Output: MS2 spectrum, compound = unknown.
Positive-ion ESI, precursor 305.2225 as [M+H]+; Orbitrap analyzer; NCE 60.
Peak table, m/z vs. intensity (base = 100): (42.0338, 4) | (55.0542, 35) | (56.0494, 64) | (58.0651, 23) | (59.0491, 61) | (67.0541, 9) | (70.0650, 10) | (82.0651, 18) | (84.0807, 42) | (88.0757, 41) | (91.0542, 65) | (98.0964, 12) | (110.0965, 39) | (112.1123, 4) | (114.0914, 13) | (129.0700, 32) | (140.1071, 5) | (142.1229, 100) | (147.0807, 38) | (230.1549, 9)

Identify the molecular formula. C18H28N2O2. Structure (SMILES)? C1CN(CCOC)CCC1NC(=O)CCCc1ccccc1.
